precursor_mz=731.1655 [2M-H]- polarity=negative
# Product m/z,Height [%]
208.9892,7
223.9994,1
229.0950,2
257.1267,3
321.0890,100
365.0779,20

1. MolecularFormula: C14H17F3N2O4S
2. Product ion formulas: 321.0890 C13H16F3N2O2S-
3. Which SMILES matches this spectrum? CC(C(=O)O)N1CCN(S(=O)(=O)c2cccc(C(F)(F)F)c2)CC1
4. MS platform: Bruker timsTOF Pro 2
5. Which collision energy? 60 eV
6. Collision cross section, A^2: 243.5
